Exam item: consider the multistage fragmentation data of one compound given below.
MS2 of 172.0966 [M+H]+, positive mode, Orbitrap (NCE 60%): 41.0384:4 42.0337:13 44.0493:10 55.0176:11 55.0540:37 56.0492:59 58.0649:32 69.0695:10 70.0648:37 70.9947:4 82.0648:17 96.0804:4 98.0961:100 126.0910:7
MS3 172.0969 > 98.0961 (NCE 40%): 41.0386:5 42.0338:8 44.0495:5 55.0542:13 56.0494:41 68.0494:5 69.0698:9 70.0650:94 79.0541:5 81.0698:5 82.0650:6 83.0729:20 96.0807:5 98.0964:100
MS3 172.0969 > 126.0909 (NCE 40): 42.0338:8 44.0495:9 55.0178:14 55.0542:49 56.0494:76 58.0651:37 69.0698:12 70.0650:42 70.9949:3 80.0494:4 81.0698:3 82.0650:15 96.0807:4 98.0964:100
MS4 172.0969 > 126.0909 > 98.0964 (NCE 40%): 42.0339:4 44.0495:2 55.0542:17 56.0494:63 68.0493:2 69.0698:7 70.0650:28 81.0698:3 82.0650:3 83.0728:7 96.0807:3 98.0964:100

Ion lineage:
C8H14NO3+ -(C2H2O3)-> C6H12N+
C8H14NO3+ -(CH2O2)-> C7H12NO+ -(CO)-> C6H12N+
1. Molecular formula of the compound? C8H13NO3
2. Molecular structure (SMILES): CC(C(=O)O)N1CCCCC1=O
